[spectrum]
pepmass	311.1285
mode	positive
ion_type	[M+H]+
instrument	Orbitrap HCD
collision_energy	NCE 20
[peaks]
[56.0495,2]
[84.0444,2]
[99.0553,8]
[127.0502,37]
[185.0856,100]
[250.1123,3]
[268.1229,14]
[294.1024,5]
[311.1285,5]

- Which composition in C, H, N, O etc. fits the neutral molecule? C12H18N6O2S
- Best-matching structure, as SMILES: C1CC1(NC(N)=O)C(=O)N1CCN(c2nc(C)ns2)CC1
